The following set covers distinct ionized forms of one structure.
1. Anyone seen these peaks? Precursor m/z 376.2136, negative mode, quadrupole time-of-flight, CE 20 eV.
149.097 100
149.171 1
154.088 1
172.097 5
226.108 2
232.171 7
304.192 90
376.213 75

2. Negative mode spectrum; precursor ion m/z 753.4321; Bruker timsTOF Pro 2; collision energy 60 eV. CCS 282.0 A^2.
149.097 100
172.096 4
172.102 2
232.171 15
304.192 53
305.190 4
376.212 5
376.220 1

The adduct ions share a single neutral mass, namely 377.2209 from 376.2136 as [M-H]-; 377.2197 from 753.4321 as [2M-H]-.
FORMULA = C21H31NO5
FRAGMENTS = from the [2M-H]- precursor, 376.212 C21H30NO5-; 304.192 C18H26NO3-; 232.171 C15H22NO-; 172.096 C8H14NO3-; 149.097 C10H13O-
SMILES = Cc1ccc(C(C)C)c(OC(C)C(=O)N(CCC(=O)O)C2CCOCC2)c1
NAME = 3-{2-[5-methyl-2-(propan-2-yl)phenoxy]-N-(oxan-4-yl)propanamido}propanoic acid
